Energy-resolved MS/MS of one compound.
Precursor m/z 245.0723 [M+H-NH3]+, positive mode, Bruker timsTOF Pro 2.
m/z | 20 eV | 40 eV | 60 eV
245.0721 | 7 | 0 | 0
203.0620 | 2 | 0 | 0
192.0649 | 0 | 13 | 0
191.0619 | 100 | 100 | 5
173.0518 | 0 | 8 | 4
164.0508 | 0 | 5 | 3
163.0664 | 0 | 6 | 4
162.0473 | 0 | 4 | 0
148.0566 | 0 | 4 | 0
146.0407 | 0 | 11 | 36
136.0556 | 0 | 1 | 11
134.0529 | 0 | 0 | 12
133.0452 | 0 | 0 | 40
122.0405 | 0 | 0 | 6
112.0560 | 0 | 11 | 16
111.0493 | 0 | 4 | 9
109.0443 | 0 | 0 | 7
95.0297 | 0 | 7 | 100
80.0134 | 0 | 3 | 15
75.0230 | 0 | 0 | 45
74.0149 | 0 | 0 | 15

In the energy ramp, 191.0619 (C10H8FN2O+) starts as the base peak and 95.0297 (C6H4F+) ends as it.
Which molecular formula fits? C13H12FN3O2
Write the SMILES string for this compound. NC(=O)CCn1nc(-c2ccc(F)cc2)ccc1=O
